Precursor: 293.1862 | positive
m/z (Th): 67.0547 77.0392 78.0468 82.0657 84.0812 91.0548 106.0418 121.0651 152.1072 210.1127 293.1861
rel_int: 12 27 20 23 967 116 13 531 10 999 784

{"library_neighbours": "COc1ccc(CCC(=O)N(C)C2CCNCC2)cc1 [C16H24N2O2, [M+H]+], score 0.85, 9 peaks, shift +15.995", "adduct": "[M+H]+", "formula": "C16H24N2O3", "diagnostic_ions": "91.0548 = benzyl/tropylium, 84.0812 = tetrahydropyridinium (piperidine type), 77.0392 = phenyl", "smiles": "COc1cccc(CN(C)C(=O)COC2CCNCC2)c1", "instrument": "Bruker timsTOF Pro 2", "collision_energy": "20/40/60 eV combined", "ccs": "172.6"}
